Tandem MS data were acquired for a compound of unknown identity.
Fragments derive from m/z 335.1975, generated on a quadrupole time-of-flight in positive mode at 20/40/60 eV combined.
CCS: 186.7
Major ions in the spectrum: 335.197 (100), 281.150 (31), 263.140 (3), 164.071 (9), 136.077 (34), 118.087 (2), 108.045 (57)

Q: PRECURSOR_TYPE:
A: [M+H]+
Q: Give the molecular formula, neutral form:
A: C18H26N2O4
Q: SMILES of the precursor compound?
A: CCOc1ccc(CC(=O)N2CCOC(COCC3CC3)C2)nc1
